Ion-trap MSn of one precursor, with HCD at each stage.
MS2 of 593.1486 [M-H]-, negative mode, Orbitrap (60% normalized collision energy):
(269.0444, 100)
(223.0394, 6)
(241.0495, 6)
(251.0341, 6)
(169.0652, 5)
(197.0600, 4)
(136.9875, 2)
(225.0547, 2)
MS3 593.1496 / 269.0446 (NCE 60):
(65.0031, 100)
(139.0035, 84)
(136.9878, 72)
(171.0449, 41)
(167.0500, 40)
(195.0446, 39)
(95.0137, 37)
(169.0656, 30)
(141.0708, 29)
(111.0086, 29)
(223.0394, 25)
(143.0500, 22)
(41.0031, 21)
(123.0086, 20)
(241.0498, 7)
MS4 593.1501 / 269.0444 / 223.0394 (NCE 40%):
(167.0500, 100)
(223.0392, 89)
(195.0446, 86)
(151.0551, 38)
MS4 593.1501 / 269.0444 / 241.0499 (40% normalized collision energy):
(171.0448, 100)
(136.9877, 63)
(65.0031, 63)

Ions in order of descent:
C27H29O15-, minus C12H20O10 gives C15H9O5-, minus CH2O2 gives C14H7O3-
C27H29O15-, minus C12H20O10 gives C15H9O5-, minus CO gives C14H9O4-
- Which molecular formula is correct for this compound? C27H30O15
- Tentative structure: O=c1cc(-c2ccccc2)oc2cc(OC3OC(COC4OC(CO)C(O)C(O)C4O)C(O)C(O)C3O)c(O)c(O)c12
- Assigned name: Oroxin B
